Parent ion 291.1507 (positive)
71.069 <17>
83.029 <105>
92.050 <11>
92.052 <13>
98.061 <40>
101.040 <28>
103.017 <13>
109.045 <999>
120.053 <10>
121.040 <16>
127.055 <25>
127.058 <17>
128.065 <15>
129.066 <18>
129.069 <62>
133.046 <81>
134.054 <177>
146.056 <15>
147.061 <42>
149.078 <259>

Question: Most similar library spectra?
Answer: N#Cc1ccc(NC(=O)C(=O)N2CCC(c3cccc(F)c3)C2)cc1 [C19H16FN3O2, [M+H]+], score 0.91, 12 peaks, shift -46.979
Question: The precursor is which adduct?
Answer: [M+H]+
Question: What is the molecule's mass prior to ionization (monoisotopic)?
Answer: 290.1431
Question: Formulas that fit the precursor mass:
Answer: C16H19FN2O2 (+1.3 ppm), C14H24FO3P (-4.4 ppm), C15H24ClFO2 (-5.0 ppm), C9H16F2N8O (+6.6 ppm); 19 CHNOPSFCl formulas within 10 ppm
Question: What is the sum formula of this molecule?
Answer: C16H19FN2O2
Question: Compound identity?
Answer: (2R)-N-[(1R)-6-fluoro-1,2,3,4-tetrahydronaphthalen-1-yl]-6-oxopiperidine-2-carboxamide
Question: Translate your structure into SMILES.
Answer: O=C1CCCC(C(=O)NC2CCCc3cc(F)ccc32)N1
Question: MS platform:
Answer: Bruker timsTOF Pro 2
Question: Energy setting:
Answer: 60 eV
Question: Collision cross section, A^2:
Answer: 175.3
